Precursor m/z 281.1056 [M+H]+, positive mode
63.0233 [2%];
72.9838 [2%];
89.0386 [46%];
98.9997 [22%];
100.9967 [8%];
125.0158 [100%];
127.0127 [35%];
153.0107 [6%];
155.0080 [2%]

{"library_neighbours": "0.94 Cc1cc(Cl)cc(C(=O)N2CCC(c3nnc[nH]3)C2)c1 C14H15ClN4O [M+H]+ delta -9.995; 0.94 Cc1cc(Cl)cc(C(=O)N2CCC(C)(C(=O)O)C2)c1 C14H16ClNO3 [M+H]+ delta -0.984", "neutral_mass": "280.0979", "candidate_formulas": "C14H17ClN2O2 (+1.7 ppm), C13H17N2O3P (+2.3 ppm), C7H14ClFN8O (+7.2 ppm), C7H11F3N8O (-8.8 ppm); 31 CHNOPSFCl formulas within 10 ppm", "formula": "C14H17ClN2O2", "fragments": "153.0107 C8H6ClO+; 125.0158 C7H6Cl+; 89.0386 C7H5+", "smiles": "Cc1c(Cl)cccc1C(=O)NCC1CCCC(=O)N1", "instrument": "Bruker timsTOF Pro 2", "collision_energy": "60 eV", "ccs": "167.7"}
